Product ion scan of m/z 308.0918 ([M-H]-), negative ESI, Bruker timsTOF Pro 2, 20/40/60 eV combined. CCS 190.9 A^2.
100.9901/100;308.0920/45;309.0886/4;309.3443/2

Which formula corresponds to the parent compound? C13H16ClN5O2
Main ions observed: 100.9901 C3H2ClN2-
Which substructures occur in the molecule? amide; alcohol; pyrazole; aryl chloride
SMILES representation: c1cnn(CC2CC(O)C(NC(=O)c3[nH]ncc3Cl)C2)c1
